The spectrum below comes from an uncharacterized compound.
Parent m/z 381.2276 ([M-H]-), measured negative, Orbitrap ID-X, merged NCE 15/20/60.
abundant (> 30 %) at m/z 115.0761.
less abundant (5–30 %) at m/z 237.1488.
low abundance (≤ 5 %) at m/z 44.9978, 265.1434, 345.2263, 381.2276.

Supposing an [M-H]- ion, M works out to 381.2276 + 1.0073 = 382.2349 Da.
The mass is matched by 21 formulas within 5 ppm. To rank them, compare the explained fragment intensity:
C19H36F2O3S -1.2 ppm, 100%
C21H34O6 -1.7 ppm, 100%
C22H35FO2S +1.8 ppm, 95%
C14H31FN6O5 +2.3 ppm, 95%
C14H34N6O4S -3.5 ppm, 93%
Coverage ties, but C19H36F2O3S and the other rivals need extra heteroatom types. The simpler C21H34O6 is right (-1.7 ppm; RDBE 5).
Product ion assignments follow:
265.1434 C15H21O4-, loss of C6H12O2
237.1488 C14H21O3-, loss of C7H12O3
115.0761 C6H11O2-, loss of C15H22O4
Fragments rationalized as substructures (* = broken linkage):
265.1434 *C1C=C2COC(O)C2(O)C2(C)C(O)CCC(C)(C)C12
115.0761 *OC(=O)CCCCC
Output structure CC1(C)CCC(O)C2(C)C1C(OC(=O)CCCCC)C=C1COC(O)C12O, formula C21H34O6.
Class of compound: Naphthofurans
